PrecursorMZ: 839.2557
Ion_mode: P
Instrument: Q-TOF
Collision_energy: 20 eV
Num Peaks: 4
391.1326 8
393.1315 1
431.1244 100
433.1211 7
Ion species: [2M+Na]+. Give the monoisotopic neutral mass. 408.1331. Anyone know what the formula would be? C17H23F3N2O4S. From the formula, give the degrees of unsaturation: 6.
